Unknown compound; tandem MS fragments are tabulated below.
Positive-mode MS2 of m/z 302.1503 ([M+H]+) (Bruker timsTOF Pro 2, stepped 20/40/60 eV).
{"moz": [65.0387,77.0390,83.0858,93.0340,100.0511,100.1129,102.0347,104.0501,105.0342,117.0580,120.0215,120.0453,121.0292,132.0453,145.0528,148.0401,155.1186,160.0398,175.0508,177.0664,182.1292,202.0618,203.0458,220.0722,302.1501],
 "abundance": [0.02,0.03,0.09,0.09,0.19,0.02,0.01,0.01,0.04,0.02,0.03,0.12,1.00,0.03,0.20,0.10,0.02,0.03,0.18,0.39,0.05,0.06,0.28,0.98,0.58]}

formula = C16H19N3O3
smiles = O=C(Cc1noc(-c2ccccc2O)n1)NC1CCCCC1
